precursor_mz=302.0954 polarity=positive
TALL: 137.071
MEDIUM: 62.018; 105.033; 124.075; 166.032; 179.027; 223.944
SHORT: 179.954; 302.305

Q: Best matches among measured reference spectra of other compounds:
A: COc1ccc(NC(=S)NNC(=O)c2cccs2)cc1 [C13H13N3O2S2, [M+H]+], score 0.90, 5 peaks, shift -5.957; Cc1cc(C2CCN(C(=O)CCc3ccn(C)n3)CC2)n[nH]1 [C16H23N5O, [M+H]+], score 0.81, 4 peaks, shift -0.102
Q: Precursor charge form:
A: [M+H]+
Q: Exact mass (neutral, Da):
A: 301.0885
Q: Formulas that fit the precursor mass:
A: C14H17ClFNO3 (+0.1 ppm), C12H19ClF3NS (+0.8 ppm), C15H15N3O2S (-1.2 ppm), C23H11N (-3.4 ppm), C9H21Cl2N5S (-4.5 ppm); 22 CHNOPSFCl formulas within 5 ppm
Q: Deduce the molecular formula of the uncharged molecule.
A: C15H15N3O2S
Q: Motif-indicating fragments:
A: 105.033 = benzoyl
Q: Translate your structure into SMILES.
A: COc1ccccc1NC(=S)NNC(=O)c1ccccc1
Q: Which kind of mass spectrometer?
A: Orbitrap ID-X
Q: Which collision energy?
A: NCE 20
